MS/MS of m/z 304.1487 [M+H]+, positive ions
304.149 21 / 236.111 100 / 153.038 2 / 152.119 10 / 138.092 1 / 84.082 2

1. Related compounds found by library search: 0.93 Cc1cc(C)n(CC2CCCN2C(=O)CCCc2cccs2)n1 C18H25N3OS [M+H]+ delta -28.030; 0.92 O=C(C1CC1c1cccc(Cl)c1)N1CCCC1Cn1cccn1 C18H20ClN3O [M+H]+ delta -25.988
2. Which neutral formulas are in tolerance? C16H21N3OS (+2.9 ppm), C10H21ClF3N5 (-7.7 ppm), C13H25N3OS2 (-8.2 ppm), C8H20ClF2N7O (+9.3 ppm), C13H17N7O2 (-9.7 ppm); 29 CHNOPSFCl formulas within 10 ppm
3. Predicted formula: C16H21N3OS
4. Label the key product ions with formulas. 236.111 C13H18NOS+; 152.119 C8H14N3+
5. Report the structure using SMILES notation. O=C(CCCc1cccs1)N1CCCC1Cn1cccn1
6. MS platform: Bruker timsTOF Pro 2
7. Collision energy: 20 eV
8. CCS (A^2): 165.5
